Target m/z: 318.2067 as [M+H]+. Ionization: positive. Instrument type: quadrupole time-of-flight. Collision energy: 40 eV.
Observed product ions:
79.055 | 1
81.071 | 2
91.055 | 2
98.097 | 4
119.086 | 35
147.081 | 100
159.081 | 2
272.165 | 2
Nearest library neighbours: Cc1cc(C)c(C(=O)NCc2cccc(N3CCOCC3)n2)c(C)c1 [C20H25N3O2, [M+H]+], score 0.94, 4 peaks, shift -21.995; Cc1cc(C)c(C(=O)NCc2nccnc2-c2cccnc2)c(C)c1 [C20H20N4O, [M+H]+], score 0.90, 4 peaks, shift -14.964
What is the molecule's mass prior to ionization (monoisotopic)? 317.1991
Formulas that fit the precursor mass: C19H27NO3 (+1.0 ppm), C14H28ClN5O (+3.7 ppm), C16H31NO3S (-9.6 ppm); 13 CHNOPSFCl formulas within 10 ppm
Which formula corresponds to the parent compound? C19H27NO3
Proposed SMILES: CCOC1(C)CCN(C(=O)C2COc3cc(C)c(C)cc32)CC1
